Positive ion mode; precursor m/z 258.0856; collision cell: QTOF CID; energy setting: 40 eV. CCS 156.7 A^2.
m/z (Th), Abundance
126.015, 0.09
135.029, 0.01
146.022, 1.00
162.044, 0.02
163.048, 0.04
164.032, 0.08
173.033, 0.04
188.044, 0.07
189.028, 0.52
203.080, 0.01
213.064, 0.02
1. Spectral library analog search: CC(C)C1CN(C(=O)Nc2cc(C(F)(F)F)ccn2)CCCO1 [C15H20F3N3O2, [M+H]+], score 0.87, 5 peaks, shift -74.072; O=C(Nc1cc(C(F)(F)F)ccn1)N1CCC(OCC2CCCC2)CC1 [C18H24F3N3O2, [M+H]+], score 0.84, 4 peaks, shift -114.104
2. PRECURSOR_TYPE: [M+H]+
3. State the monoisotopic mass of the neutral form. 257.0776
4. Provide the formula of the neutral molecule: C11H10F3N3O
5. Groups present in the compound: amide; nitrile; pyridine; trifluoromethyl
6. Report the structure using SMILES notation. CC(C)(C#N)C(=O)Nc1cc(C(F)(F)F)ccn1
7. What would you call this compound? 2-cyano-2,2-dimethyl-N-[4-(trifluoromethyl)pyridin-2-yl]acetamide
